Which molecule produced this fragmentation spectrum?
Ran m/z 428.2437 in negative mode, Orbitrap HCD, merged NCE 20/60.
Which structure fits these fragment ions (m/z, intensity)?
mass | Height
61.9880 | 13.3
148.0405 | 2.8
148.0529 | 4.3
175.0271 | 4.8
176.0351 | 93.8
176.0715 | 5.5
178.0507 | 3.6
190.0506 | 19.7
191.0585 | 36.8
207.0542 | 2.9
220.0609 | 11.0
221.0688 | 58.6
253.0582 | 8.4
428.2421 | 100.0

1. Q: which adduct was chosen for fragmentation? [M-H]-
2. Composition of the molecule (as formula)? C25H35NO5
3. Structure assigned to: Stachybotramide
4. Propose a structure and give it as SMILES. CC1CCC2C(C)(C)C(O)CCC2(C)C12Cc1c(O)cc3c(c1O2)CN(CCO)C3=O
5. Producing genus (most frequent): Stachybotrys
